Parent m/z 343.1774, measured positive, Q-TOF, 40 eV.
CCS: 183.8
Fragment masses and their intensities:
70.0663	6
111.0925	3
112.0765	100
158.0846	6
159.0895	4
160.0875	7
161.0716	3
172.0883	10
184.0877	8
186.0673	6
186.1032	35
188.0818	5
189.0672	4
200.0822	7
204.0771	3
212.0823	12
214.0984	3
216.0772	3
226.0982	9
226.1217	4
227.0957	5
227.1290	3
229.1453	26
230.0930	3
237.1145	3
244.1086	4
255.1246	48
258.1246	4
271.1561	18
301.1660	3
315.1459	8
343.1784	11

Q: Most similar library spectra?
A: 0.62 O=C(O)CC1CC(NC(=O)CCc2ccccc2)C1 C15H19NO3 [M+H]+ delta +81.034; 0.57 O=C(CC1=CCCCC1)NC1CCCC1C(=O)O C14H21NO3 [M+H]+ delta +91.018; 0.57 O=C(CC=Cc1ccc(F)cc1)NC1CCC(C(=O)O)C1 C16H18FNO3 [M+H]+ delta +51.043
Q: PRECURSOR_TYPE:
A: [M+H]+
Q: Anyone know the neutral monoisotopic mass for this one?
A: 342.1692
Q: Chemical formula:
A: C18H22N4O3
Q: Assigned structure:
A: CCOC(=O)c1cnc2nc(C)ccc2c1N1CCN(C(C)=O)CC1
